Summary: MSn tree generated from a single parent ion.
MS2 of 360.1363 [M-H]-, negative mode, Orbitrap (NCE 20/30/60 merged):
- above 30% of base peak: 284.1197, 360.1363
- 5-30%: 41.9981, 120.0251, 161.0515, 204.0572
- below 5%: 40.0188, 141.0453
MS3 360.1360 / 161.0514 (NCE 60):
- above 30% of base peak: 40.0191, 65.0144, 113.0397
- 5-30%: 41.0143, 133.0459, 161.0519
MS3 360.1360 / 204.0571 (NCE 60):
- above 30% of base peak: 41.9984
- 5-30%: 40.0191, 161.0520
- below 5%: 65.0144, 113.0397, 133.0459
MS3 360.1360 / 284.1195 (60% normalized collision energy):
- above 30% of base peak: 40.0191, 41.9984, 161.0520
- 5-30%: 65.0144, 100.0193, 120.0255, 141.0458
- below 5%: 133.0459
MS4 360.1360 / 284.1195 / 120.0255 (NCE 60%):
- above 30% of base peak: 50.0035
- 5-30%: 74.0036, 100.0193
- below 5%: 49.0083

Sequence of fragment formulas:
C18H19FN3O4-, minus C9H13NO4 gives C9H6FN2-
C18H19FN3O4-, minus C2H4O3 gives C16H15FN3O-
Assigned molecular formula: C18H20FN3O4
Identify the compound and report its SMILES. COCC1(C(=O)O)CCN(C(=O)c2cc(-c3ccc(F)cc3)n[nH]2)CC1
